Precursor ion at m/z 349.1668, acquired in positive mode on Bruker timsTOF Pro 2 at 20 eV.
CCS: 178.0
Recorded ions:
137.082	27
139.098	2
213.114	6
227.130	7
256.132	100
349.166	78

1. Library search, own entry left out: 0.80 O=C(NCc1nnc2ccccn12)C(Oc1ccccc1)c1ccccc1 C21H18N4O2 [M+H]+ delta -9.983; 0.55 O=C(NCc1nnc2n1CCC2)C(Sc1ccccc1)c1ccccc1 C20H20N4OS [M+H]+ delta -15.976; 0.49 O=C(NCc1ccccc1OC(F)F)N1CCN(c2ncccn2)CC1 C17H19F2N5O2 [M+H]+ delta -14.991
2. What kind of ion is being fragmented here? [M+H]+
3. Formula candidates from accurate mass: C20H20N4O2 (+2.6 ppm), C12H24F4N4OS (-3.4 ppm), C14H27F3O4S (+3.8 ppm), C17H21F5N2 (-8.5 ppm); 60 CHNOPSFCl formulas within 10 ppm
4. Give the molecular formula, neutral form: C20H20N4O2
5. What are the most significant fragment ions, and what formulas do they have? 256.132 C16H18NO2+; 227.130 C13H15N4+; 137.082 C6H9N4+
6. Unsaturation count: 13
7. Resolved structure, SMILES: Cc1nnc2n1CCN(C(=O)C(Oc1ccccc1)c1ccccc1)C2
